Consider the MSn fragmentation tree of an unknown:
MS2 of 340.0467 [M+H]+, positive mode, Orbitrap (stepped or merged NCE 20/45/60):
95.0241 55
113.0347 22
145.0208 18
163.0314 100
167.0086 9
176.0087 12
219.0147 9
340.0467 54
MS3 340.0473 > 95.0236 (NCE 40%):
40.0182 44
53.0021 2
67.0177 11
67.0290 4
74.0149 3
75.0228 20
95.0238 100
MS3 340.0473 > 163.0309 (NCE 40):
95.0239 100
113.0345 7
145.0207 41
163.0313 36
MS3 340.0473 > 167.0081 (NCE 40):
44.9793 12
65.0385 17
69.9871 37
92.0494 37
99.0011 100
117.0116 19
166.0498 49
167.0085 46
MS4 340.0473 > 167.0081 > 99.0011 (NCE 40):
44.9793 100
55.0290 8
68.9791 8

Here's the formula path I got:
C13H9F3N5OS+ -(C9H6F3N3S)-> C4H3N2O+
Deduce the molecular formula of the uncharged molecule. C13H8F3N5OS. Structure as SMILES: C(=O)(Nc1nc(-c2ccc(F)cc2)ns1)c1ccn(C(F)F)n1.
